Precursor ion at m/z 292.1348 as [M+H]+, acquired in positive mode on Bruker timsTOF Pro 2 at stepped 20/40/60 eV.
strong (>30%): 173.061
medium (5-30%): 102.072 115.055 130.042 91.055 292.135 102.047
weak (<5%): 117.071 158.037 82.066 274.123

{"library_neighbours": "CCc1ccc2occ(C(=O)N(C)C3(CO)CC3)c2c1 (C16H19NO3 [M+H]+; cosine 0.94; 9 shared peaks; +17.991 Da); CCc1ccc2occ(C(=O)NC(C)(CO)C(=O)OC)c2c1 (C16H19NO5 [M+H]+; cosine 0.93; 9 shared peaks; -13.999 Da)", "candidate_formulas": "C16H18FNO3 (+1.6 ppm), C10H19FN5O2P (+5.1 ppm), C16H21NO2S (-6.1 ppm), C14H18ClN5 (+8.4 ppm), C9H21N7S2 (-8.5 ppm); 22 CHNOPSFCl formulas within 10 ppm", "formula": "C16H18FNO3", "rdbe": "8", "groups": "amide; alcohol; benzene ring; pyrrolidine; furan", "smiles": "CCc1ccc2occ(C(=O)N3CC(F)CC3CO)c2c1", "name": "[(2S,4S)-1-(5-ethyl-1-benzofuran-3-carbonyl)-4-fluoropyrrolidin-2-yl]methanol"}
